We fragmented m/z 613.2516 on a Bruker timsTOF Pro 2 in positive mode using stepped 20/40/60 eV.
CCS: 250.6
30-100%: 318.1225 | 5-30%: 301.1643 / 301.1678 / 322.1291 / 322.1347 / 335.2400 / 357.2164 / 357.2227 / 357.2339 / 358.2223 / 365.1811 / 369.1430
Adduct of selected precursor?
[2M+Na]+
Empirical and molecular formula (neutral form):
C17H17N3O2
MS2 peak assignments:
318.1225 C17H17N3NaO2+
